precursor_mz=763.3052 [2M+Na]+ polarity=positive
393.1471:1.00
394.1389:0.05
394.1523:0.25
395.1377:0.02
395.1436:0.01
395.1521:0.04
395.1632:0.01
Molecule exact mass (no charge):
370.1576
Chemical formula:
C18H22N6OS
Ion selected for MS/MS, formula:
C36H44N12NaO2S2+
Which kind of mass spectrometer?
Bruker timsTOF Pro 2
CE:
40 eV
Collision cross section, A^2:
272.9
